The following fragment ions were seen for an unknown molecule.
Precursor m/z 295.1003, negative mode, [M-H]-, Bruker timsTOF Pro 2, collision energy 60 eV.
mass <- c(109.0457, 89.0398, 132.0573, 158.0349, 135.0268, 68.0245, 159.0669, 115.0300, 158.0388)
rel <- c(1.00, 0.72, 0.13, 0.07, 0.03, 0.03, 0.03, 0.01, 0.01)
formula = C16H13FN4O
groups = amide; benzene ring; aryl fluoride
smiles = O=C(Cc1cccc(F)c1)Nc1cccc(-n2cnnc2)c1
name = 2-(3-fluorophenyl)-N-[3-(4H-1,2,4-triazol-4-yl)phenyl]acetamide
